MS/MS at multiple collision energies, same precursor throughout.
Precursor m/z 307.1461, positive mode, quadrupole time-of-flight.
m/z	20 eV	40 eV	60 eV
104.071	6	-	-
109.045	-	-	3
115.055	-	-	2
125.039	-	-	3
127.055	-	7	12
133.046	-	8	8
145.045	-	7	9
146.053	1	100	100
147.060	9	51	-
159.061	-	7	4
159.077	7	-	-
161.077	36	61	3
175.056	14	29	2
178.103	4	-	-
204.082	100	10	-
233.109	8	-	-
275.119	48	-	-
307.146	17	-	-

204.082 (C12H11FNO+) rules the low-energy spectrum, and 146.053 (C10H7F+) rules the high-energy one.
Adduct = [M+H]+
Fragments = 275.119 C15H16FN2O2+, 204.082 C12H11FNO+, 175.056 C11H8FO+, 161.077 C11H10F+, 147.060 C10H8F+, 146.053 C10H7F+, 127.055 C10H7+
Formula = C16H19FN2O3
Smiles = C1CC(c2ccc(F)cc2)=CCN1C(=O)NCCC(=O)OC
